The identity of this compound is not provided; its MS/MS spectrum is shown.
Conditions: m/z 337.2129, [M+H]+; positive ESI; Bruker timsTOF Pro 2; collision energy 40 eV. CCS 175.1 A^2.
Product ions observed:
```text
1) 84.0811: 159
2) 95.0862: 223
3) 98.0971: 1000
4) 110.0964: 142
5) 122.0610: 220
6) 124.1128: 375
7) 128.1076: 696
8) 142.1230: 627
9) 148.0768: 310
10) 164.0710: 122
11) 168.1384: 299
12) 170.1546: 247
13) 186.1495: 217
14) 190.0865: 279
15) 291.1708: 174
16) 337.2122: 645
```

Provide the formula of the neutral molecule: C18H28N2O4
Report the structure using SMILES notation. CC(=O)Nc1ccc(OCC(O)CN2CCCCC2CCO)cc1
